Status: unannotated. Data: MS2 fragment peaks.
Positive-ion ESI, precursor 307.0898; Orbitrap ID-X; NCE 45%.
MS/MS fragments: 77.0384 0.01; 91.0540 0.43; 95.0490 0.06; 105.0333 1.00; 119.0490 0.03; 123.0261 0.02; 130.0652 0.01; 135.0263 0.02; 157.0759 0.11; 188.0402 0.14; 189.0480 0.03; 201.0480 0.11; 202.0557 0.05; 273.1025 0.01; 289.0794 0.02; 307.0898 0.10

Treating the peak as [M+H]+ leaves a neutral of 307.0898 - 1.0073 = 306.0825 Da.
With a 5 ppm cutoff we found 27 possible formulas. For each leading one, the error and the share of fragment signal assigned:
C10H10N8O4 +0.1 ppm, 99%
C18H14N2OS -0.5 ppm, 100%
C12H13F3N2O4 -0.7 ppm, 93%
C8H12F2N8OS +0.8 ppm, 99%
C15H15FN2O2S -4.3 ppm, 99%
Under C18H14N2OS, m/z 123.0261 reads as C7H7S+; under C10H10N8O4 it has no valid formula.
Of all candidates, C18H14N2OS explains the product ions best (-0.5 ppm, RDBE 13).
Going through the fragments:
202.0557 C11H10N2S+, loss of C7H5O
201.0480 C11H9N2S+, loss of C7H6O
189.0480 C10H9N2S+, loss of C8H6O
188.0402 C10H8N2S+, loss of C8H7O
157.0759 C10H9N2+, loss of C8H6OS
119.0490 C8H7O+, loss of C10H8N2S
105.0333 C7H5O+, loss of C11H10N2S; benzoyl
91.0540 C7H7+, loss of C11H8N2OS
Fragment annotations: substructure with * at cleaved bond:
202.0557 *CSc1ccc(-c2ccccc2)nn1
201.0480 *CSc1ccc(-c2ccccc2)nn1
189.0480 *Sc1ccc(-c2ccccc2)nn1
188.0402 *Sc1ccc(-c2ccccc2)nn1
Solution: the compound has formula C18H14N2OS and SMILES O=C(CSc1ccc(-c2ccccc2)nn1)c1ccccc1.
